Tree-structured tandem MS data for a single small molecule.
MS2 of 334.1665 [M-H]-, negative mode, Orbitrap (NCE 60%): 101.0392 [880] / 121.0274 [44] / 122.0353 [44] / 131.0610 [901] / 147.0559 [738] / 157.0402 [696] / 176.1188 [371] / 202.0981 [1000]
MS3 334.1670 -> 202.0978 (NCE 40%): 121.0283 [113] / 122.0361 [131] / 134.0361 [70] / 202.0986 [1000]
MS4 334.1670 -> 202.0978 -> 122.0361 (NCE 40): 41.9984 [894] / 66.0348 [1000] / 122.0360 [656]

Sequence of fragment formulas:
C19H20N5O- -(C8H8N2)-> C11H12N3O- -(C6H8)-> C5H4N3O-
Question: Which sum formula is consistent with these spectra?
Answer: C19H21N5O
Question: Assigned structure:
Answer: O=C(Cc1[nH]nc2ccccc12)Nc1cc(C2CC3CCC2C3)[nH]n1
